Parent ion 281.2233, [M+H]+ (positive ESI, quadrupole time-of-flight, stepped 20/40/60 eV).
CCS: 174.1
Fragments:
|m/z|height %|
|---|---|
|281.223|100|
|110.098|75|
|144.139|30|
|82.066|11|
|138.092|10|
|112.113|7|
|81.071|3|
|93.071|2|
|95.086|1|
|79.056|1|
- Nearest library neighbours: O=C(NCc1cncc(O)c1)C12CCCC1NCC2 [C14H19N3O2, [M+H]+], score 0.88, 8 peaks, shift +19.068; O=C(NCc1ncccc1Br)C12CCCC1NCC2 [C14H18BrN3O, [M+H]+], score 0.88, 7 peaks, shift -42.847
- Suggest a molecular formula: C16H28N2O2
- Annotate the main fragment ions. 144.139 C8H18NO+; 110.098 C7H12N+; 82.066 C5H8N+
- Proposed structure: COCCC1CCN(C(=O)C23CCCC2NCC3)CC1
